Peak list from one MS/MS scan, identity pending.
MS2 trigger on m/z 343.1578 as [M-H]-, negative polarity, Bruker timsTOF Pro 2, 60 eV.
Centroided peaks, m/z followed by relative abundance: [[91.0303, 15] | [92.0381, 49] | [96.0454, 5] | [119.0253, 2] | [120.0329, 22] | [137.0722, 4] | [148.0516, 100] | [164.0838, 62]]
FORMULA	C18H21FN4O2
NAME	6-({[(1R)-1-(4-fluoro-2-methylphenyl)ethyl]carbamoyl}amino)-N,N-dimethylpyridine-3-carboxamide
SMILES	c1cc(NC(=O)NC(C)c2ccc(F)cc2C)ncc1C(=O)N(C)C
